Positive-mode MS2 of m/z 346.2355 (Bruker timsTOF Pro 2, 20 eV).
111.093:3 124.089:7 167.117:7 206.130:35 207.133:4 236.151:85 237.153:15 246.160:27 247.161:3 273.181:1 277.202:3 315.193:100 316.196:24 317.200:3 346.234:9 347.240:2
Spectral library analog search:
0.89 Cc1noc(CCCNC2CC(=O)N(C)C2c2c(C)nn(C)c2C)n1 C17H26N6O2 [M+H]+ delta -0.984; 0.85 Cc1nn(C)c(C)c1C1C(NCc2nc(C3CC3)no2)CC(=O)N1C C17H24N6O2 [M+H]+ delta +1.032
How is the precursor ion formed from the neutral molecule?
[M+H]+
What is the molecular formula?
C17H27N7O
What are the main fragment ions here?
315.193 C16H23N6O+, 246.160 C14H20N3O+, 236.151 C11H18N5O+, 206.130 C11H16N3O+, 167.117 C9H15N2O+, 124.089 C6H10N3+, 111.093 C6H11N2+
Key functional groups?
lactam; secondary amine; pyrazole
Elucidated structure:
n1cnn(CCC(C)NC2CC(=O)N(C)C2c2c(C)nn(C)c2C)c1
